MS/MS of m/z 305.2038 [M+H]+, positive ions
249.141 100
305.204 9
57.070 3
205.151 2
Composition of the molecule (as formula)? C15H26F2N2O2. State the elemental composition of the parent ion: C15H27F2N2O2+. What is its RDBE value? 3. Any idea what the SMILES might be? CC(C)(C)OC(=O)N1CCC(N2CCCCC2)C(F)(F)C1. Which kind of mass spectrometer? Orbitrap ID-X. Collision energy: 20% (normalized).
